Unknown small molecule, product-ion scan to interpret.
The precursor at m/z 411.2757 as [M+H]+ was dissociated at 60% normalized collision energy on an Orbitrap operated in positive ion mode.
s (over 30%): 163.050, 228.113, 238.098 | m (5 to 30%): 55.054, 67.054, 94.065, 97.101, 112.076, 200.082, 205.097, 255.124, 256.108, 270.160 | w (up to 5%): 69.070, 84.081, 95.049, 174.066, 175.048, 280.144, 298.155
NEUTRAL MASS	410.2682
PRECURSOR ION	C24H35N4O2+
FRAGMENTS	256.108 C14H14N3O2+; 255.124 C14H15N4O+; 238.098 C14H12N3O+; 228.113 C13H14N3O+; 112.076 C6H10NO+; 97.101 C7H13+; 94.065 C6H8N+; 55.054 C4H7+
FORMULA	C24H34N4O2
RDBE	10
GROUPS	amide, aniline nitrogen, benzene ring, piperidine
SMILES	CCCOc1nc2ccccc2nc1N1CCCC(C(=O)NC2CCCCC2C)C1
NAME	N-(2-methylcyclohexyl)-1-(3-propoxyquinoxalin-2-yl)piperidine-3-carboxamide
